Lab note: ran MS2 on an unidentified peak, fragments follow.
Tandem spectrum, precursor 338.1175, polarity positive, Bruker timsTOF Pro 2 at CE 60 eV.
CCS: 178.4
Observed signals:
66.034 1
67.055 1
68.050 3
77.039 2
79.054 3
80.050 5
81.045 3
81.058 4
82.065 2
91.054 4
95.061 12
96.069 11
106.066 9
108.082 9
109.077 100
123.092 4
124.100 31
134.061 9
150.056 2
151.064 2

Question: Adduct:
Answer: [M+H]+
Question: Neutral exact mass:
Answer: 337.1096
Question: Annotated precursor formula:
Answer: C15H20N3O4S+
Question: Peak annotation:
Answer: 134.061 C8H8NO+, 124.100 C7H12N2+, 109.077 C6H9N2+, 108.082 C7H10N+, 106.066 C7H8N+, 96.069 C5H8N2+, 95.061 C5H7N2+, 80.050 C5H6N+
Question: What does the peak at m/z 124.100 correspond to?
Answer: C7H12N2+
Question: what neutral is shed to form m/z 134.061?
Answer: C7H12N2O3S
Question: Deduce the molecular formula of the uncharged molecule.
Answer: C15H19N3O4S
Question: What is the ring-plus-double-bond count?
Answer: 8
Question: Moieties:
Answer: carboxylic acid; aniline nitrogen; sulfonamide; benzene ring; pyrazole
Question: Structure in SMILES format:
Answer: CCn1nc(C)c(S(=O)(=O)Nc2ccc(C(=O)O)cc2C)c1C
Question: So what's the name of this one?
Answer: 4-(1-ethyl-3,5-dimethyl-1H-pyrazole-4-sulfonamido)-3-methylbenzoic acid
